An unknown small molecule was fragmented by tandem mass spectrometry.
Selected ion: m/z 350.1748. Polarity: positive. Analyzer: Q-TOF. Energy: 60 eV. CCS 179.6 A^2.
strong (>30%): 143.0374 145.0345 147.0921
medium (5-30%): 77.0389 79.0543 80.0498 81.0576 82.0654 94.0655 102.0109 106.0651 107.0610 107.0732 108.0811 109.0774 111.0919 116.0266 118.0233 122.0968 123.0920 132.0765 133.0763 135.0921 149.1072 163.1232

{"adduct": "[M+H]+", "formula": "C17H24ClN5O", "smiles": "n1(C)nc(C)c(C2CCCN2C(=O)Cn2nc(C)c(Cl)c2C)c1C"}
